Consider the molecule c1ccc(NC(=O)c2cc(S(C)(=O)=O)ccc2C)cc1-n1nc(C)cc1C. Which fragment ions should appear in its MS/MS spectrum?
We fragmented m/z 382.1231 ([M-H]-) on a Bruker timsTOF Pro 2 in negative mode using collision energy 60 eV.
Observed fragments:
  63.9635, 16
  78.9867, 100
  106.0432, 9
  137.0060, 3
  154.0079, 6
  184.0880, 2
  210.0670, 5
  302.1304, 11
